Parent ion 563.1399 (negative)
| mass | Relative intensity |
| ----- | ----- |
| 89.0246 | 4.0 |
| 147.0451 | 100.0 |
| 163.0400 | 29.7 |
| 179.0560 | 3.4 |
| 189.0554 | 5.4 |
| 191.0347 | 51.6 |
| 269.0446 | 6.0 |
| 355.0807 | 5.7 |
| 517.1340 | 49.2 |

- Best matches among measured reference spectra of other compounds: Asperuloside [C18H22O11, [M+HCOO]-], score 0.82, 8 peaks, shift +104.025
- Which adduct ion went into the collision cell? [M+HCOO]-
- Molecule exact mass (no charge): 518.1424
- Determine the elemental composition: C25H26O12
- Fragment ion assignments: 517.1340 C25H25O12-, 355.0807 C19H15O7-, 269.0446 C15H9O5-, 191.0347 C10H7O4-, 189.0554 C11H9O3-, 163.0400 C9H7O3-, 147.0451 C9H7O2-, 89.0246 C3H5O3-
- Peaks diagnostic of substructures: 163.0400 = coumarate
- How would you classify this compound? Phenylpropanoids and polyketides > Cinnamic acids and derivatives
- From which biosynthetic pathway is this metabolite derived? Terpenoids > Monoterpenoids > Iridoids monoterpenoids
- Molecule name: 10-O-Coumaroyl-10-O-deacetylasperuloside
- 2D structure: O=C(C=Cc1ccc(O)cc1)OCC1=CC2OC(=O)C3=COC(OC4OC(CO)C(O)C(O)C4O)C1C32
- Literature-reported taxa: Daphniphyllum himalense, Daphniphyllum himalaense and 1 more
- MS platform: Orbitrap ID-X
- Collision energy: 20% (normalized)
